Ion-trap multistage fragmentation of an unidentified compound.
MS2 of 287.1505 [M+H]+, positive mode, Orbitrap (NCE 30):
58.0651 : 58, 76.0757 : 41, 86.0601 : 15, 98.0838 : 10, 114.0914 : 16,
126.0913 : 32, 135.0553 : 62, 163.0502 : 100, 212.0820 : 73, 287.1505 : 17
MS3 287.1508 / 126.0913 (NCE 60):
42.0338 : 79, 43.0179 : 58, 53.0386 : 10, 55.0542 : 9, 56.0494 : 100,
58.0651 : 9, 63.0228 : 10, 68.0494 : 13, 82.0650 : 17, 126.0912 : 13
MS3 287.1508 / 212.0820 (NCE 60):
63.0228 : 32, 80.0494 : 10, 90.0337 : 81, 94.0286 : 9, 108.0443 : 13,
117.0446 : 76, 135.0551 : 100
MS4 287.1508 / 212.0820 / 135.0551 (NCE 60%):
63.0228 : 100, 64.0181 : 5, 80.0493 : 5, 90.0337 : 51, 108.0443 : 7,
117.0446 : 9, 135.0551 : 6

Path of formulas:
C15H19N4O2+, minus C8H7N3O gives C7H12NO+
C15H19N4O2+, minus C3H9NO gives C12H10N3O+, minus C5H3N gives C7H7N2O+
Elemental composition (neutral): C15H18N4O2. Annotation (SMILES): Cc1nc(C(=O)N2CC3OCCN(C)C3C2)ccc1C#N.
